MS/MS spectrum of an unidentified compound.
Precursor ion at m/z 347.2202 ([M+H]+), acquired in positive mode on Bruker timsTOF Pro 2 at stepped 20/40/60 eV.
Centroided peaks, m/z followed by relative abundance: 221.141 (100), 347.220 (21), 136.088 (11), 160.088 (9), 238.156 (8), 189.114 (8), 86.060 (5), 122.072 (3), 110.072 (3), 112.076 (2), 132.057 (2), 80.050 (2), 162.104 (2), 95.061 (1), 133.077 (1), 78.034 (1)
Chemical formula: C17H26N6O2. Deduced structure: n1c(CN2CC(OC)CC2c2nc(C3CC3)n[nH]2)noc1C(C)(C)C.
